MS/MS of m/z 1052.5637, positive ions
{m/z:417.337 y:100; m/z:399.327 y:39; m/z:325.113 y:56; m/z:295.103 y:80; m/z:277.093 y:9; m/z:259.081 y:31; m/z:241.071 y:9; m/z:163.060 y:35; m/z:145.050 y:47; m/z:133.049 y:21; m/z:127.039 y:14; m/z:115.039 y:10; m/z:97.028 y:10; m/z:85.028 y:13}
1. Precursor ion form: [M+NH4]+
2. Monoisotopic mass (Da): 1034.5298
3. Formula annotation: C50H82O22
4. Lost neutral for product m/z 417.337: C23H41NO19
5. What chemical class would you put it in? Lipids and lipid-like molecules > Steroids and steroid derivatives > Steroidal glycosides
6. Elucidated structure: CC1CCC2(OC1)OC1CC3C4CCC5CC(OC6OC(CO)C(OC7OC(COC8OCC(O)C(O)C8O)C(OC8OC(CO)C(O)C(O)C8O)C(O)C7O)C(O)C6O)CCC5(C)C4CCC3(C)C1C2C
7. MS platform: Orbitrap ID-X
8. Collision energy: NCE 20
